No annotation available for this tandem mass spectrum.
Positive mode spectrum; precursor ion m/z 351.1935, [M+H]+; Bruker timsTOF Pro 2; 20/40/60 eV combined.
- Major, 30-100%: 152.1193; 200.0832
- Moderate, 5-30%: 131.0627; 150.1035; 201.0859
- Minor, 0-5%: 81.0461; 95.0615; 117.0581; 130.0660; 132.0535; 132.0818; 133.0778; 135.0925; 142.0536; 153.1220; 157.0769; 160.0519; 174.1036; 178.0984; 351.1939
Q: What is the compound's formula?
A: C19H22N6O
Q: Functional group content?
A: urea, benzene ring, piperidine, pyrazole
Q: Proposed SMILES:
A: Cc1cc(NC(=O)N2CCC(c3ccn[nH]3)CC2)nn1-c1ccccc1
